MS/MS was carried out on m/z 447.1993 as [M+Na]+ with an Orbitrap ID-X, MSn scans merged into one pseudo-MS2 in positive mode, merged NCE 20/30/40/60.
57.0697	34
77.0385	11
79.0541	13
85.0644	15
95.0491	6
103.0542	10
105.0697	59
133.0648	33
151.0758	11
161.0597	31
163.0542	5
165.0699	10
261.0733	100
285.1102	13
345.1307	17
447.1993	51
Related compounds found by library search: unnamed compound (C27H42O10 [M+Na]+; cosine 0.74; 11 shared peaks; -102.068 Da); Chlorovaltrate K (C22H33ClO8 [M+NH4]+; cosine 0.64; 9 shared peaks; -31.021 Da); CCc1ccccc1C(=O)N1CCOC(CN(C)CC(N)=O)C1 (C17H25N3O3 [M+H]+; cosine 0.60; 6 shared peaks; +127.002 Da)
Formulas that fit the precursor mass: C22H32O8 (+0.9 ppm), C13H32ClF3N8S (-2.5 ppm), C12H29F4N8O2P (+3.2 ppm), C16H28N10O2S (-3.9 ppm), C17H34Cl2N6O2 (-4.6 ppm); 57 CHNOPSFCl formulas within 5 ppm
Formula: C22H32O8
Peak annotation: 261.0733 C12H14NaO5+, 161.0597 C10H9O2+, 133.0648 C9H9O+, 105.0697 C8H9+, 57.0697 C4H9+
Are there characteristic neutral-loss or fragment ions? 57.0697 = butyl cation
Superclass/class: Prenol lipids / Monoterpenoids
To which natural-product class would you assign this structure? Terpenoids; Monoterpenoids
Groups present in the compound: ester, epoxide
Tentative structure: CC(=O)OC1CC2C(COC(=O)CC(C)C)=COC(OC(=O)CC(C)C)C2C12CO2
What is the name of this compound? Didrovaltrate
Reported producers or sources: Valeriana officinalis, Valeriana jatamansi, Valeriana edulis and others
